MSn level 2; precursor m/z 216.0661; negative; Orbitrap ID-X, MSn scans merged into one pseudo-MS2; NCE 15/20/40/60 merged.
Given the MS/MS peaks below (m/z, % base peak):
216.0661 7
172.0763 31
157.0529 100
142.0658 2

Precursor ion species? [M-H]-
How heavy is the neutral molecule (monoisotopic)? 217.0739
Write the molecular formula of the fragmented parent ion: C12H10NO3-
Formula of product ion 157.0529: C10H7NO-
Which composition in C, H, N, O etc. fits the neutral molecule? C12H11NO3
Index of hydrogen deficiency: 8
Compound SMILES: OC(=O)c1cc(C)nc2ccc(OC)cc12
